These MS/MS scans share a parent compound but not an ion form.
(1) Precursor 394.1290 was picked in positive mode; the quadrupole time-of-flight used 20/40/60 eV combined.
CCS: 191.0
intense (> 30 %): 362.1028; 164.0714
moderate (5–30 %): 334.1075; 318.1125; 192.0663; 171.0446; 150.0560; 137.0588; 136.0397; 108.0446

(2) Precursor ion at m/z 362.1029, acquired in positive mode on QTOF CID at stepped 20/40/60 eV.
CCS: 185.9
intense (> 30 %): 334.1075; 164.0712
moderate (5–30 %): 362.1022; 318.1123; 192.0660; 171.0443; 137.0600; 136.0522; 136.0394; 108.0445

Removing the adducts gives 393.1217 from 394.1290 as [M+H]+; 393.1218 from 362.1029 as [M+H-CH3OH]+.
Suggest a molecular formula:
C22H19NO6
Identify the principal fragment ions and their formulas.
from the [M+H-CH3OH]+ precursor, 334.1075 C20H16NO4+, 318.1123 C20H16NO3+, 192.0660 C10H10NO3+, 164.0712 C9H10NO2+, 137.0600 C8H9O2+
Proper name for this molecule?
methyl 1-{[(2,3-dihydro-1,4-benzodioxin-6-yl)carbamoyl]methoxy}naphthalene-2-carboxylate
Write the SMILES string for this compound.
COC(=O)c1ccc2ccccc2c1OCC(=O)Nc1ccc2c(c1)OCCO2
